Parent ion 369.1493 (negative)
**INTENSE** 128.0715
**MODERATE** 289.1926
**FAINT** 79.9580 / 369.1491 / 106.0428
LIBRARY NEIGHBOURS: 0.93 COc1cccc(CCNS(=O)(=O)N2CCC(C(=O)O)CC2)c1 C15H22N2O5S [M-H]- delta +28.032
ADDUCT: [M-H]-
FORMULA: C17H26N2O5S
PRECURSOR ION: C17H25N2O5S-
SMILES: CC(C)Oc1ccc(CCNS(=O)(=O)N2CCC(C(=O)O)CC2)cc1
NAME: 1-({2-[4-(propan-2-yloxy)phenyl]ethyl}sulfamoyl)piperidine-4-carboxylic acid
INSTRUMENT: Bruker timsTOF Pro 2
COLLISION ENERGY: 40 eV
CCS: 182.4
